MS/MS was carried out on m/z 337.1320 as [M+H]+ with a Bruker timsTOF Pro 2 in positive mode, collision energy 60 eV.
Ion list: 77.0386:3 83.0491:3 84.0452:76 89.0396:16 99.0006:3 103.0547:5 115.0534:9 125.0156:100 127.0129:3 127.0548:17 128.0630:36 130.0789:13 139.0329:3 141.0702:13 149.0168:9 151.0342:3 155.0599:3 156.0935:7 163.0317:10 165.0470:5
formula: C17H21ClN2O3
smiles: O=C1CCC(C(=O)NCC2(c3cccc(Cl)c3)CCOCC2)N1
